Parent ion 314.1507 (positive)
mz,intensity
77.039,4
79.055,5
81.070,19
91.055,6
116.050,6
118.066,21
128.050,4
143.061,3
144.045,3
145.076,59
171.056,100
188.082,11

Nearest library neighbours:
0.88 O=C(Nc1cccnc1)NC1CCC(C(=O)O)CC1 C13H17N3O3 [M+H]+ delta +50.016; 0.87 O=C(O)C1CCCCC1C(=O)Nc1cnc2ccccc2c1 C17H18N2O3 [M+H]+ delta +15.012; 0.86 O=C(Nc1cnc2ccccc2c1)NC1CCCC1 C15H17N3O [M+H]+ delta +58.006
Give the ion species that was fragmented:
[M+H]+
Candidate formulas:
C17H19N3O3 (+2.5 ppm), C15H24NO4P (-2.8 ppm), C13H23F3NO2P (+5.0 ppm); 34 CHNOPSFCl formulas within 10 ppm
What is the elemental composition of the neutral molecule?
C17H19N3O3
What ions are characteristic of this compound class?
77.039 = phenyl
Ring/double-bond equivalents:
10
Output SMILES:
c1ccc(-n2nccc2C(=O)NC2CCC(C(=O)O)CC2)cc1
Instrument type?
Bruker timsTOF Pro 2
Energy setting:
40 eV
CCS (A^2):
176.7
